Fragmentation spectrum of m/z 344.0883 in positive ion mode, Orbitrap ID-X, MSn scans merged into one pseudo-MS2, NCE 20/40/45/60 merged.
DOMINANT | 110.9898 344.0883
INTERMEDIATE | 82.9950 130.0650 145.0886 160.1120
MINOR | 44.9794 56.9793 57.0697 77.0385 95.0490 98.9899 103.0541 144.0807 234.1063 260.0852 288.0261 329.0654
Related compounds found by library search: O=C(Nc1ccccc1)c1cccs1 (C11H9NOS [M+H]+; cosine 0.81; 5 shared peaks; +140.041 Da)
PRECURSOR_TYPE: [M+H]+
Candidate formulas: C17H17N3OS2 (-0.8 ppm), C16H13N3O6 (+1.7 ppm), C10H14F4N5O2P (-3.2 ppm); 45 CHNOPSFCl formulas within 5 ppm
Which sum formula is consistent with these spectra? C17H17N3OS2
Which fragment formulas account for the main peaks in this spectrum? 110.9898 C5H3OS+, 82.9950 C4H3S+
Annotated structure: CC(C)(C)c1ccc(-c2nnc(NC(=O)c3cccs3)s2)cc1
